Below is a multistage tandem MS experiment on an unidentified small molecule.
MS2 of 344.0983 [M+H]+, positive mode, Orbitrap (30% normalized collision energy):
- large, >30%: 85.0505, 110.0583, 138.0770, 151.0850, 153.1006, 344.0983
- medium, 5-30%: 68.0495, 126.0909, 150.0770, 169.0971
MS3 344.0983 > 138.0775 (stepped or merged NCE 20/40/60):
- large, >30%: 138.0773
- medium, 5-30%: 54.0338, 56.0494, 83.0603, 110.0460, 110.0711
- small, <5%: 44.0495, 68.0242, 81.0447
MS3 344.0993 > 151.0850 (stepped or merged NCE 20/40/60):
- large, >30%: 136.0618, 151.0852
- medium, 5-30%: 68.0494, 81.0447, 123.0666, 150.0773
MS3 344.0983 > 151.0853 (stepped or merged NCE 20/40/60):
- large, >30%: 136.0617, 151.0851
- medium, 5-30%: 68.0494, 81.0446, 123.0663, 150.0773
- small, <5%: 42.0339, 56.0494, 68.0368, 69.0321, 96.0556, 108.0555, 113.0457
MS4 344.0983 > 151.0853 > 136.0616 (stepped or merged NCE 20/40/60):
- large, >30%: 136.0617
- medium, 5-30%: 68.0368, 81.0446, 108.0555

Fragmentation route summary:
C13H16F2N5O2S+ -(C8H8F2O2S)-> C5H8N5+
C13H16F2N5O2S+ -(C7H7F2O2S)-> C6H9N5+ -(CH3)-> C5H6N5+
Question: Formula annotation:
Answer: C13H15F2N5O2S
Question: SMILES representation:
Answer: O=S(=O)(c1cccc(C(F)F)c1)N1CCN(c2ncn[nH]2)CC1
Question: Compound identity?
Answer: 1-[3-(difluoromethyl)benzenesulfonyl]-4-(1H-1,2,4-triazol-3-yl)piperazine
